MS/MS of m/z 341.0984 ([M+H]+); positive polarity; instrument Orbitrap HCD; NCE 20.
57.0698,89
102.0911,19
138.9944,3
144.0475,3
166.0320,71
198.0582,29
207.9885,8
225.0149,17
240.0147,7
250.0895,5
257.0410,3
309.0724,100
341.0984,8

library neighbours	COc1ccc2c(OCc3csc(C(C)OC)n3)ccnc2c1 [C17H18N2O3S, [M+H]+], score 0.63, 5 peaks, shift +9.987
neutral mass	340.0915
formula	C15H20N2O3S2
fragments	309.0724 C14H17N2O2S2+; 166.0320 C8H8NOS+; 57.0698 C4H9+
smiles	COC(=O)c1c(NC(=S)NC(=O)C(C)(C)C)sc2c1CCC2
name	methyl 2-{[(2,2-dimethylpropanoyl)carbamothioyl]amino}-5,6-dihydro-4H-cyclopenta[b]thiophene-3-carboxylate
